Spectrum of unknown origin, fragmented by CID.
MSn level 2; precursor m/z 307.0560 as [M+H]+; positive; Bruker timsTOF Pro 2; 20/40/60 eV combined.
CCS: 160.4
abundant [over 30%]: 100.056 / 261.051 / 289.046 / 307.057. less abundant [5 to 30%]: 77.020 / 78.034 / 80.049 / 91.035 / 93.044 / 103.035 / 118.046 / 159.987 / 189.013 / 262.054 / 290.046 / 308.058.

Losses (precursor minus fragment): H2O (water) to 289.046, CH2O2 (formic acid (or H2O + CO)) to 261.051. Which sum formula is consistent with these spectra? C11H12F2N2O4S. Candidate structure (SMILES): O=C(O)c1ccc(S(=O)(=O)NCCC2CC2(F)F)cn1.
